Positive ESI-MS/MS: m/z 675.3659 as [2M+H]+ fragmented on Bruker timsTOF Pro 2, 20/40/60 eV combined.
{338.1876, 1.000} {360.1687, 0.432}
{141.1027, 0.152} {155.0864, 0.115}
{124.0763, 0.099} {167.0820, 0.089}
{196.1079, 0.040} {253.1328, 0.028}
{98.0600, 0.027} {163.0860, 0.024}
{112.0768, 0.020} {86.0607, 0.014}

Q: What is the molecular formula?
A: C20H23N3O2
Q: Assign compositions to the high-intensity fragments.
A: 338.1876 C20H24N3O2+; 167.0820 C8H11N2O2+; 155.0864 C12H11+; 141.1027 C7H13N2O+; 124.0763 C7H10NO+
Q: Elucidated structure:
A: O=C(NCCc1cccc2ccccc12)N1CC(N2CCCC2=O)C1
